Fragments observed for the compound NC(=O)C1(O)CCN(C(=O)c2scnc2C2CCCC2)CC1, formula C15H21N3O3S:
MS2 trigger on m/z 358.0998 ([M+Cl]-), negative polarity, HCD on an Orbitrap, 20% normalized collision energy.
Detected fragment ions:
171.0114 293
274.0383 999
322.1219 103 C15H20N3O3S-
358.0989 146
